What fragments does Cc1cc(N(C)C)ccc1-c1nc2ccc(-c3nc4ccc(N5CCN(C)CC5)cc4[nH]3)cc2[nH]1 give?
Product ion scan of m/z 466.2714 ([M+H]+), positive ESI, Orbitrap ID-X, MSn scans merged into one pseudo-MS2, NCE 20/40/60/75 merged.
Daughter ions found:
{466.272, 100} <C28H32N7+> | {450.241, 31} <C27H28N7+> | {393.183, 22} <C24H21N6+> | {409.216, 11} <C25H25N6+> | {395.199, 9} <C24H23N6+> | {391.167, 8} <C24H19N6+> | {58.065, 8} <C3H8N+> | {72.081, 7} <C4H10N+> | {70.065, 7} <C4H8N+> | {131.060, 6} | {133.076, 6} | {379.168, 5} <C23H19N6+> | {381.186, 5} | {407.200, 5} <C25H23N6+> | {367.180, 4} <C23H21N5+> | {352.157, 4} <C22H18N5+> | {106.065, 4} | {351.148, 3} <C22H17N5+>.
